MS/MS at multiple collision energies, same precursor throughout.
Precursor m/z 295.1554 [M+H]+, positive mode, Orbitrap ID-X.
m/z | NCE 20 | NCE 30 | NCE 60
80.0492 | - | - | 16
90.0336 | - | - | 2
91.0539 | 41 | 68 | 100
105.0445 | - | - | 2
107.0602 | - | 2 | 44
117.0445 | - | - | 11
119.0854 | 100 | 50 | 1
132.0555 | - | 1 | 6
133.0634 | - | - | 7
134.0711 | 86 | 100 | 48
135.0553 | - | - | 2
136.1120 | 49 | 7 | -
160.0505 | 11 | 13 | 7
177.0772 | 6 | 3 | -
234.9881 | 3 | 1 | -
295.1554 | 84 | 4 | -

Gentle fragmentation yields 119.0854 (C9H11+) as the main ion, while stronger fragmentation makes 91.0539 (C7H7+) the main ion.
Major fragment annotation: 160.0505 C8H6N3O+; 136.1120 C9H14N+; 134.0711 C7H8N3+; 119.0854 C9H11+; 117.0445 C7H5N2+; 91.0539 C7H7+. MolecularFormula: C17H18N4O. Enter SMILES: CC(CNC(=O)Nc1ccc2[nH]ncc2c1)c1ccccc1.
